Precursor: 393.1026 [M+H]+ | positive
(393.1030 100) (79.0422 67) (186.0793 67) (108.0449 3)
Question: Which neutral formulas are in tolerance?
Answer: C13H20ClF3N2O6 (-2.2 ppm), C20H16N4O3S (+2.6 ppm), C18H18F5O2P (-2.9 ppm); 187 CHNOPSFCl formulas within 10 ppm
Question: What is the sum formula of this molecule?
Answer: C20H16N4O3S
Question: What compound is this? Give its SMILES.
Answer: O=S(=O)(Nc1ccc(Oc2ccncc2)cc1)c1cnn(-c2ccccc2)c1
Question: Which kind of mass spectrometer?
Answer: Bruker timsTOF Pro 2
Question: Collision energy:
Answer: stepped 20/40/60 eV
Question: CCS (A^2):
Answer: 199.5
